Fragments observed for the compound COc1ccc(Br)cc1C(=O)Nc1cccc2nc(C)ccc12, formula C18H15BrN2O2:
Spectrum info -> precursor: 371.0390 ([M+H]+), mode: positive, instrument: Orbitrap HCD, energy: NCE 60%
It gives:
strong: 158.084 [C10H10N2+], 185.071 [C11H9N2O+], 212.955 [C8H6BrO2+]
medium: 131.073, 160.076
weak: 78.046 [C6H6+], 169.936 [C6H3BrO+], 172.960 [C6H6BrO+], 182.955, 355.007 [C17H12BrN2O2+]
